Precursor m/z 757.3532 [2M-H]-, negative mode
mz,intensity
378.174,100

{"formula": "C21H22FN5O", "fragments": "378.174 C21H21FN5O-", "instrument": "Bruker timsTOF Pro 2", "collision_energy": "20 eV", "ccs": "276.0"}
